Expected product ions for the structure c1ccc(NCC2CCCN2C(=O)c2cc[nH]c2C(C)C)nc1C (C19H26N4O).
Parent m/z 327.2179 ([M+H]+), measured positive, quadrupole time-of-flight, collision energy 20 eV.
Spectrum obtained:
• m/z: 136.076; I: 43; assignment: C8H10NO+
• m/z: 192.150; I: 93; assignment: C11H18N3+
• m/z: 219.150; I: 12; assignment: C13H19N2O+
• m/z: 309.208; I: 16; assignment: C19H25N4+
• m/z: 327.219; I: 100; assignment: C19H27N4O+
